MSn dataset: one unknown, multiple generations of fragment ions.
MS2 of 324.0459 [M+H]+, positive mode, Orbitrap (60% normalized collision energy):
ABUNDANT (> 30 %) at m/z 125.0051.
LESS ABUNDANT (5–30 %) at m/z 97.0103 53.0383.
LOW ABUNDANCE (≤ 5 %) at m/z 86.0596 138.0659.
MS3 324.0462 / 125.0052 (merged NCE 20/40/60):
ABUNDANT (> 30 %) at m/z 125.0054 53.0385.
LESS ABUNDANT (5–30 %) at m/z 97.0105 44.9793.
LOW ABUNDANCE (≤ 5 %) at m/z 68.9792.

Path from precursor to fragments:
C15H15ClNO3S+, minus C9H10ClNO2 gives C6H5OS+
formula: C15H14ClNO3S
smiles: c1ccc(Cl)cc1CNC(=O)COC(=O)c1sccc1C
